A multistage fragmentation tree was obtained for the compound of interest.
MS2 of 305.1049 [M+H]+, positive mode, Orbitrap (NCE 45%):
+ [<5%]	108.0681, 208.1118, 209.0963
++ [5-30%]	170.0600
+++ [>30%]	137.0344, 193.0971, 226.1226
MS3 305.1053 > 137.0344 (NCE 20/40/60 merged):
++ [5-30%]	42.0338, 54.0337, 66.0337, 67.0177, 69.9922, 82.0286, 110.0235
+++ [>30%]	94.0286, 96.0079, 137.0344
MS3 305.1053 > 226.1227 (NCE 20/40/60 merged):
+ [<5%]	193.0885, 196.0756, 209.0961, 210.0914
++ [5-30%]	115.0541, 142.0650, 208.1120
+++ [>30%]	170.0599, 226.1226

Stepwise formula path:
C16H18ClN2O2+ -(C10H13Cl)-> C6H5N2O2+
C16H18ClN2O2+ -(CH2ClNO)-> C15H16NO+
FORMULA	C16H17ClN2O2
SMILES	CC1(C)CC(=O)C2=C(C1)NC(=O)NC2c1ccccc1Cl
